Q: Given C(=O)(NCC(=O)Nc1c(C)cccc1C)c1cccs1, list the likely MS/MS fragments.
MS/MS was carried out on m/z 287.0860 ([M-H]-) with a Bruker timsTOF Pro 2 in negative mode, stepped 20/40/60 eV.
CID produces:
Tall (above 30% of base peak)	203.0830 / 287.0865
Medium (5-30%)	120.0804 / 122.0081
